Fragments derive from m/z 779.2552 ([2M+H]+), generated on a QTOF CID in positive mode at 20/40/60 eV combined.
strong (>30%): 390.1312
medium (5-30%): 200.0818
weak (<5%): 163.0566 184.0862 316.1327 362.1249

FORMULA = C19H15N7O3
FRAGMENTS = 390.1312 C19H16N7O3+; 200.0818 C11H10N3O+
NAME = N-[5-(1H-imidazol-2-yl)-2-methylphenyl]-1-(3-nitrophenyl)-1H-1,2,3-triazole-4-carboxamide
SMILES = Cc1ccc(-c2ncc[nH]2)cc1NC(=O)c1cn(-c2cccc([N+](=O)[O-])c2)nn1
